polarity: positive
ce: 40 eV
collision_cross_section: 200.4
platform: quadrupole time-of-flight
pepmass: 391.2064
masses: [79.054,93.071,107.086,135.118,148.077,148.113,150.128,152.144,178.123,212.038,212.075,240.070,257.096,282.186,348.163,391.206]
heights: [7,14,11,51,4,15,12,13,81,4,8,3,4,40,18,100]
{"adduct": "[M+H]+", "candidate_formulas": "C18H31FN2O4S (+0.7 ppm), C20H35ClO3S (-1.1 ppm), C19H27FN6S (-2.7 ppm), C21H30N2O3S (+3.6 ppm); 81 CHNOPSFCl formulas within 10 ppm", "formula": "C21H30N2O3S", "smiles": "CC(C(=O)N1CC2CC3CC(C2)CC1C3)c1ccc(S(=O)(=O)N(C)C)cc1"}
